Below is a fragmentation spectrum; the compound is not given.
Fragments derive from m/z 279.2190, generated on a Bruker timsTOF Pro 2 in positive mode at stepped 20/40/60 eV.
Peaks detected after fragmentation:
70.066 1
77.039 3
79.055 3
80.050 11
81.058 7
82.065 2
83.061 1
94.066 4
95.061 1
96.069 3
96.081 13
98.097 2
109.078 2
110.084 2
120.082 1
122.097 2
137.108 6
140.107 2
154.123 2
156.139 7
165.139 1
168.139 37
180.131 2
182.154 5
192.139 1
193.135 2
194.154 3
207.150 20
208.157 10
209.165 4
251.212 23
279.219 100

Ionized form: [M+H]+. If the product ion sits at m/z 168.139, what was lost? C5H9N3. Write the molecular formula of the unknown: C15H26N4O. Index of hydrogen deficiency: 5. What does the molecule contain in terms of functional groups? tertiary amine, piperidine. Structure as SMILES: CC(C)n1cc(CN2CCC(C3CCOC3)CC2)nn1. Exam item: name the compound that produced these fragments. 4-(oxolan-3-yl)-1-{[1-(propan-2-yl)-1H-1,2,3-triazol-4-yl]methyl}piperidine.
